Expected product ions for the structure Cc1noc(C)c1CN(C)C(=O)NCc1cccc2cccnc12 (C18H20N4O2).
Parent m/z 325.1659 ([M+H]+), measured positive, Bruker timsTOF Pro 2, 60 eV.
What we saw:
68.050: 4 <C4H6N+>
115.055: 11
116.051: 6
141.058: 9 <C10H7N+>
142.066: 100 <C10H8N+>
Collision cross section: 170.8
